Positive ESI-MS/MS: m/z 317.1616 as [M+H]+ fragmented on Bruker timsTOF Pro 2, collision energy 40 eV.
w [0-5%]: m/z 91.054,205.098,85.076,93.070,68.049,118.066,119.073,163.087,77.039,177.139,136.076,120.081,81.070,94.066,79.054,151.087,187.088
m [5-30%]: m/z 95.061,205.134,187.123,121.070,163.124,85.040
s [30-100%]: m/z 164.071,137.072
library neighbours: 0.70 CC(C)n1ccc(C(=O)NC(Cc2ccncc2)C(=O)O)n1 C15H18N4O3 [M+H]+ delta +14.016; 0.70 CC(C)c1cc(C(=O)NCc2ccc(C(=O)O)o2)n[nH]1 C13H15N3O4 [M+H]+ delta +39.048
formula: C16H20N4O3
groups: amide
smiles: Cc1nc(C2(NC(=O)c3noc4c3CCCCC4)CCC2)no1
